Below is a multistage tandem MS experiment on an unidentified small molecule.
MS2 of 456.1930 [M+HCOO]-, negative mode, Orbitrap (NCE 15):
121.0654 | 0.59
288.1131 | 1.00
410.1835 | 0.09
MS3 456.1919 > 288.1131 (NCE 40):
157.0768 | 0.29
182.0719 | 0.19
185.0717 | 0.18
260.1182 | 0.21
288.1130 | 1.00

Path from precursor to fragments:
C27H26N3O4- -(C9H12O3)-> C18H14N3O-
{"formula": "C26H25N3O2", "smiles": "Cc1cc(N)c2cc(NC(=O)c3ccccc3COc3ccc(CC)cc3)ccc2n1"}
